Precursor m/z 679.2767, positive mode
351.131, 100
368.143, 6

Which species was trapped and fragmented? [2M+Na]+. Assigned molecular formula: C18H20N2O4. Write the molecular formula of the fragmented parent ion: C36H40N4NaO8+. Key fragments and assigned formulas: 351.131 C18H20N2NaO4+. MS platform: Bruker timsTOF Pro 2. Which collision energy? 20 eV. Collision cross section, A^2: 254.6.
